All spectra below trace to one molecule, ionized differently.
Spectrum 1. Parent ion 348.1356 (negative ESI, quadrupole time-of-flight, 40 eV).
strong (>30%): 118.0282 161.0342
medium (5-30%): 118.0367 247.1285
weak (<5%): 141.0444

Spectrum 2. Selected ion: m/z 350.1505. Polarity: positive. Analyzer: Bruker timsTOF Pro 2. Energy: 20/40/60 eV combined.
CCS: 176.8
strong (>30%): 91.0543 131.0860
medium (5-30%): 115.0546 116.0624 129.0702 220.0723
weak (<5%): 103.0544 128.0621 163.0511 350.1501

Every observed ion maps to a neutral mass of 349.1429 from 348.1356 as [M-H]-; 349.1432 from 350.1505 as [M+H]+.
FORMULA	C20H19N3O3
FRAGMENTS	from the [M-H]- precursor, 161.0342 C8H5N2O2-, 118.0282 C7H4NO-
SMILES	N(C(=O)COc1cccc(-c2nnco2)c1)C(c1ccccc1)C1CC1
